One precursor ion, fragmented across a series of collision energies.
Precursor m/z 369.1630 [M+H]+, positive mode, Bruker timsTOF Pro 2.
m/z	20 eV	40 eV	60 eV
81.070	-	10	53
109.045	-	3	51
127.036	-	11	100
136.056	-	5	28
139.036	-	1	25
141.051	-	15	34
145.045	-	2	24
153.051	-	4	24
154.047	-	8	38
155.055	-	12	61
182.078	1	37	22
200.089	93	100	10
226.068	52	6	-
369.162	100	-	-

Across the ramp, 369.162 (C18H23F2N2O4+) is the base peak at the low end and 127.036 (C7H5F2+) at the high end.
Fragments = 226.068 C11H10F2NO2+; 200.089 C10H12F2NO+; 182.078 C10H10F2N+; 155.055 C8H7F2N+; 154.047 C8H6F2N+; 153.051 C9H7F2+; 145.045 C10H6F+; 141.051 C8H7F2+
Formula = C18H22F2N2O4
Name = 4-{[2-(3,4-difluorophenyl)morpholine-4-carbonyl]amino}cyclohexane-1-carboxylic acid
Smiles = O=C(O)C1CCC(NC(=O)N2CCOC(c3ccc(F)c(F)c3)C2)CC1
